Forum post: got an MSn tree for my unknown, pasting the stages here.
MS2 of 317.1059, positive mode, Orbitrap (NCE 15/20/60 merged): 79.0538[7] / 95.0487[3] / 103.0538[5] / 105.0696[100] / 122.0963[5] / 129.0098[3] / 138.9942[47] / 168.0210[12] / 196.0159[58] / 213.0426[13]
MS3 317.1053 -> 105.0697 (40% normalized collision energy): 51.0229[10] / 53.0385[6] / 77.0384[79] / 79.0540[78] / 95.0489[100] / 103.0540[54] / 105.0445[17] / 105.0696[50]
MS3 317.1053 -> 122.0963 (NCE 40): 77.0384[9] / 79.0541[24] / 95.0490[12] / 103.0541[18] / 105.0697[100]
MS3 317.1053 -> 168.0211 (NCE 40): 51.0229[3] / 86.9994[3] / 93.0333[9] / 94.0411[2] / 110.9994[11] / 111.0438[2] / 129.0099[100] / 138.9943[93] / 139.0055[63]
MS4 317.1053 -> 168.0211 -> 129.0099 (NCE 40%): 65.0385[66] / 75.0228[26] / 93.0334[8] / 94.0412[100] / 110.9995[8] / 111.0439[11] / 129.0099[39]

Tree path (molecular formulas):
C17H18ClN2O2+ -(C9H9ClN2O2)-> C8H9+
C17H18ClN2O2+ -(C9H6ClNO2)-> C8H12N+
C17H18ClN2O2+ -(C9H11NO)-> C8H7ClNO+ -(C2HN)-> C6H6ClO+
Question: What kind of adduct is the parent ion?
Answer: [M+H]+
Question: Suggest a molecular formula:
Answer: C17H17ClN2O2
Question: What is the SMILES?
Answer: CC(NC(=O)CNC(=O)c1cccc(Cl)c1)c1ccccc1
